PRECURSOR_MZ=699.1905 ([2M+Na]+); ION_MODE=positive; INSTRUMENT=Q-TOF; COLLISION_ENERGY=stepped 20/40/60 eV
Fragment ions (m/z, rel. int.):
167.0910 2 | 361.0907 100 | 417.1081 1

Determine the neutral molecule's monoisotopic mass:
338.1013
Anyone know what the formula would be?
C15H16F2N4OS
Which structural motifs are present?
amide, benzene ring, piperazine, aryl fluoride
Resolved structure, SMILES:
Cc1nsc(N2CCN(C(=O)c3cc(F)c(C)cc3F)CC2)n1
